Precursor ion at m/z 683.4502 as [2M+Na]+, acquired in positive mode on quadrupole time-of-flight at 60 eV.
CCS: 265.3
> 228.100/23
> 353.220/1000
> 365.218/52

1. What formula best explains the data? C20H30N2O2
2. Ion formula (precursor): C40H60N4NaO4+
3. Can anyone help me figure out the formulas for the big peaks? 353.220 C20H30N2NaO2+
4. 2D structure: C1(C2CCCN2C(=O)NCC(CC(C)O)c2ccccc2)CCC1
